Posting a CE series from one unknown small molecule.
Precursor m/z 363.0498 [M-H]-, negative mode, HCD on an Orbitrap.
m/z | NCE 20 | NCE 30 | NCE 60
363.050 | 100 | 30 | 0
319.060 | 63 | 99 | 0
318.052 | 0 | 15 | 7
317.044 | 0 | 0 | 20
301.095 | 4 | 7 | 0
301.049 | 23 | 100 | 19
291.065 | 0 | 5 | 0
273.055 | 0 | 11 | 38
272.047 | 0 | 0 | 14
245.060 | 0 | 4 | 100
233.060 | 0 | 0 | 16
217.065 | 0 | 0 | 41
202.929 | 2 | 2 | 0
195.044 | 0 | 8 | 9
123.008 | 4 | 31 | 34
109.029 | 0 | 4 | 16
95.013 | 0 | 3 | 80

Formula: C20H12O7
Class: Organoheterocyclic compounds > Benzopyrans > 1-benzopyrans
Smiles: Oc1c(O)ccc2c1Oc1c(ccc(O)c1O)C21OC(=O)c2ccccc21
Name: Gallein
